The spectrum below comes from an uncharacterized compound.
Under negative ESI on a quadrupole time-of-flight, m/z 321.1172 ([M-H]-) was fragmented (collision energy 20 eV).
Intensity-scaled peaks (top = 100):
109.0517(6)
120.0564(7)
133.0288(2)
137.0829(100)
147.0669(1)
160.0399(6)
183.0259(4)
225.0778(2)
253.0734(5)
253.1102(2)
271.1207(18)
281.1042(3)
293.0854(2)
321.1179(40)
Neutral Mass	322.1241
Formula	C15H16F2N4O2
Rdbe	9
Groups	amide, benzene ring
Smiles	O=C(Cc1ccccc1OC(F)F)NC1(c2nnc[nH]2)CCC1
